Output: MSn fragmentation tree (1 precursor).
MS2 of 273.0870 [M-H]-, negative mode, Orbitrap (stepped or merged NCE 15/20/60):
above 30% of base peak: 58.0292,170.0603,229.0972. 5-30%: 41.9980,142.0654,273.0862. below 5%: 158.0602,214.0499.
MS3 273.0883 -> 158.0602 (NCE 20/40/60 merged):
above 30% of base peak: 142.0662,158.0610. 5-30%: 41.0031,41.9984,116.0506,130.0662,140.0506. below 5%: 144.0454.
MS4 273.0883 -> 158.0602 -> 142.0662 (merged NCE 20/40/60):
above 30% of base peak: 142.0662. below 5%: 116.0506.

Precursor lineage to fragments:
C14H13N2O4- -(C4H5NO3)-> C10H8NO- -(O)-> C10H8N-
{"formula": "C14H14N2O4", "smiles": "CC(=O)NC(Cc1cc(=O)[nH]c2ccccc12)C(=O)O"}
